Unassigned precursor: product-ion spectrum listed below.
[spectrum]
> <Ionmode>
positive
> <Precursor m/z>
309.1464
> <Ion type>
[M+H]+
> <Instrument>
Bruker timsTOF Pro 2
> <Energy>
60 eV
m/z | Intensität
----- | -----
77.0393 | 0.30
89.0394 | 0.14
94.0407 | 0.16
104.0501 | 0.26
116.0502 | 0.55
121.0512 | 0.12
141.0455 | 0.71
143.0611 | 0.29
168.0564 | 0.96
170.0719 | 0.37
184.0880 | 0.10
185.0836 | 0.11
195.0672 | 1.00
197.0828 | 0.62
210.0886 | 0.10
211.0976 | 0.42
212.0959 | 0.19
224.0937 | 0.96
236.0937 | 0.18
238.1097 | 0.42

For [M+H]+ the neutral molecule weighs 309.1464 - 1.0073 = 308.1391.
The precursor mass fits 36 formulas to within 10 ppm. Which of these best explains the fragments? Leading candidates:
C16H16N6O +1.8 ppm, 93%
C15H20N2O5 +6.2 ppm, 65%
C13H22F2N2O2S +6.9 ppm, 50%
C9H21N6O4P +9.5 ppm, 73%
Top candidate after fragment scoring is C16H16N6O at +1.8 ppm with RDBE 12.
Main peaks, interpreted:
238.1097 C13H12N5+, loss of C3H5NO
224.0937 C12H10N5+, loss of C4H7NO
197.0828 C11H9N4+, loss of C5H8N2O
195.0672 C11H7N4+, loss of C5H10N2O
77.0393 C6H5+, loss of C10H12N6O; phenyl
Note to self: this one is CN1CCN(c2ncnc3c2ncn3-c2ccccc2)CC1=O, C16H16N6O.
